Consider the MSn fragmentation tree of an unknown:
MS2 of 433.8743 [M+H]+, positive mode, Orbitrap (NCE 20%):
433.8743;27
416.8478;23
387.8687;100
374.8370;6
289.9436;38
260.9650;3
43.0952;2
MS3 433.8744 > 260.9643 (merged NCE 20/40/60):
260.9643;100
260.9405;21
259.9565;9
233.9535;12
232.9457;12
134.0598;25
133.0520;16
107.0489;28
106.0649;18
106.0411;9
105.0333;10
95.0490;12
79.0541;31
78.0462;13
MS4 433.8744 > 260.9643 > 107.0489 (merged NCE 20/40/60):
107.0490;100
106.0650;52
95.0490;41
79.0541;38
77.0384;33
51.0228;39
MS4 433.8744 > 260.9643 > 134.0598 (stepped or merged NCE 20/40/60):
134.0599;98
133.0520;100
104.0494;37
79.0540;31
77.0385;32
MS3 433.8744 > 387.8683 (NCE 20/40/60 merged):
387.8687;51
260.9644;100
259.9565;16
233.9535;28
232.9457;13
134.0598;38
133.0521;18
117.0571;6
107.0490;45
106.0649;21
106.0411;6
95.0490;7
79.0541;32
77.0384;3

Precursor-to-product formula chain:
C9H10I2NO3+ -(CH2IO2)-> C8H8INO+ -(I)-> C8H8NO+
C9H10I2NO3+ -(CH2O2)-> C8H8I2NO+
Question: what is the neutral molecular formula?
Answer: C9H9I2NO3
Question: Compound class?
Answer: Organic acids and derivatives > Carboxylic acids and derivatives
Question: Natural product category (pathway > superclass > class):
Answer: Amino acids and Peptides > Small peptides > Aminoacids
Question: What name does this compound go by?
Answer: 3,5-Diiodo-L-tyrosine
Question: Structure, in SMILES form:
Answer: C(=O)(O)C(N)Cc1cc(I)c(O)c(I)c1
